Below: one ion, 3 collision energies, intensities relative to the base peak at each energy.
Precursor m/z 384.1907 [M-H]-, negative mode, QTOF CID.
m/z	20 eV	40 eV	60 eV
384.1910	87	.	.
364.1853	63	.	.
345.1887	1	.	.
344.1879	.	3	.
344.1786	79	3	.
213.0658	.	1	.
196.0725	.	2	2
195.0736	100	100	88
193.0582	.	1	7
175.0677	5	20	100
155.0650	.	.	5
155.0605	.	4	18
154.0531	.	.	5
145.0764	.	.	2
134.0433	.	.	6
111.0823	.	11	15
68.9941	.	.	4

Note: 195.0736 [C10H9F2N2-] is the top peak at low CE, replaced by 175.0677 [C10H8FN2-] once the energy is high.
1. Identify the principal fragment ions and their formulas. 364.1853 C19H24F2N3O2-; 344.1786 C19H23FN3O2-; 195.0736 C10H9F2N2-; 175.0677 C10H8FN2-; 155.0605 C10H7N2-; 111.0823 C7H11O-
2. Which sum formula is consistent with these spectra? C19H26F3N3O2
3. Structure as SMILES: Cc1nc2c(c(C(F)(F)F)n1)CC(C(=O)NCC1(CO)CCCCC1)CC2
